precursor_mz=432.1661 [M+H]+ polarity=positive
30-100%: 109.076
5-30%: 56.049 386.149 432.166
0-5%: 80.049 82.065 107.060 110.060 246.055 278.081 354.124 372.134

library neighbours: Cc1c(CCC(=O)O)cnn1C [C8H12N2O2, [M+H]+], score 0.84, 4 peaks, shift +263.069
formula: C23H21N5O4
fragments: 278.081 C17H12NO3+; 56.049 C3H6N+
smiles: COC(=O)c1cccc(C#Cc2cccc(NC(=O)N3CCn4nnc(CO)c4C3)c2)c1
instrument: Orbitrap ID-X
collision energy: 15% (normalized)
